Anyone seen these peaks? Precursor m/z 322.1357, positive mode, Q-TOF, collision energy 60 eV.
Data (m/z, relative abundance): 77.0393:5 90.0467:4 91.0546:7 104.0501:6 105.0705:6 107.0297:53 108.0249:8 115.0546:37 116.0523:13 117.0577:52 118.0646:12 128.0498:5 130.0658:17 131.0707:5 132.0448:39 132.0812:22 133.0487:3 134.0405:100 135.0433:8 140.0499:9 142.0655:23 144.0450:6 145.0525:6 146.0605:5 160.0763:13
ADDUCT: [M+H]+
DIAGNOSTIC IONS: 91.0546 = benzyl/tropylium
FORMULA: C19H16FN3O
GROUPS: lactam; tertiary amine; nitrile; benzene ring; pyrrolidine; aryl fluoride
SMILES: C1CN(Cc2ccc(C#N)cc2F)CC12C(=O)Nc1ccccc12
